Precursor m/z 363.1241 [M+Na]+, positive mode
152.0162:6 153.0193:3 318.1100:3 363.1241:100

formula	C18H20N4OS
smiles	CCC(C(=O)NCCc1csc(-n2cccn2)n1)c1ccccc1
instrument	Orbitrap ID-X
collision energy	NCE 20/45/60 merged
